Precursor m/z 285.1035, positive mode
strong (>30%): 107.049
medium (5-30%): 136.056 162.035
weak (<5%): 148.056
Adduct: [M+H]+
Formula: C16H13FN2O2
Smiles: O=C(NCc1cccc(O)c1)c1cc2cc(F)ccc2[nH]1
Instrument: Orbitrap ID-X
Collision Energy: NCE 30%
